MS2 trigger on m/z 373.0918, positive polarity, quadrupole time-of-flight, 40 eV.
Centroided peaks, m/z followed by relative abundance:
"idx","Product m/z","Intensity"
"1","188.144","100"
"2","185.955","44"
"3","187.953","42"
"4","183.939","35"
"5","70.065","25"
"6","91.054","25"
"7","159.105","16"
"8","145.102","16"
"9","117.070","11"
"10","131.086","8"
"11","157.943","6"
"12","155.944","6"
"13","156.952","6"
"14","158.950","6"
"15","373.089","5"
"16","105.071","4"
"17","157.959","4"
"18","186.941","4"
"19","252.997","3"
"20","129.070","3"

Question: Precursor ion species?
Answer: [M+H]+
Question: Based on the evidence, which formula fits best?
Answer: C19H21BrN2O
Question: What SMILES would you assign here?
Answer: c1cccc(C(CC)C2CCCN2C(=O)c2cncc(Br)c2)c1
